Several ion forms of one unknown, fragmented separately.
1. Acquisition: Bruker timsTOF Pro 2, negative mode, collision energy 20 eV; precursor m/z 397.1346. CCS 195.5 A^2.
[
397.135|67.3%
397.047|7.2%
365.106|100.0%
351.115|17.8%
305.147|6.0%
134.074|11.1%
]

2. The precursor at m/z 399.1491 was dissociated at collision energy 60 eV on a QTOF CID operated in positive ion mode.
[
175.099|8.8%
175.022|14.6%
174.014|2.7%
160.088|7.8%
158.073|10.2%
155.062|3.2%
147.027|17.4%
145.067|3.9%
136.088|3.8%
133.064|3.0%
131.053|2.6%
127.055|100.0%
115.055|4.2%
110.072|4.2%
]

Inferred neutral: 398.1419 from 397.1346 as [M-H]-; 398.1418 from 399.1491 as [M+H]+
Formula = C20H22N4O3S
Fragments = from the [M-H]- precursor, 365.106 C19H17N4O2S-
Smiles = COC1CC(c2nc(C3CC3)n[nH]2)N(S(=O)(=O)c2cccc3ccccc23)C1
Name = 3-cyclopropyl-5-[(2S,4R)-4-methoxy-1-(naphthalene-1-sulfonyl)pyrrolidin-2-yl]-1H-1,2,4-triazole
